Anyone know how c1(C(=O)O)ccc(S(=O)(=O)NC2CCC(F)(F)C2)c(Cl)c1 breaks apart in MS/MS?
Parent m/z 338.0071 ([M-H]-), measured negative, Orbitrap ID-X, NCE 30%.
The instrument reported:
|No.|Ion m/z|RA|assignment|
|:---|:---|:---|:---|
|1|294.0166|100|C11H11ClF2NO2S-|
|2|274.0454|2||
|3|274.0103|66|C11H10ClFNO2S-|
|4|258.0394|4|C11H10F2NO2S-|
|5|254.0043|11|C11H9ClNO2S-|
|6|238.0339|4|C11H9FNO2S-|
|7|210.0479|4||
|8|189.9728|77||
|9|174.9619|32||
|10|126.0110|2||
|11|98.0406|5|C5H5FN-|
|12|82.9601|3||
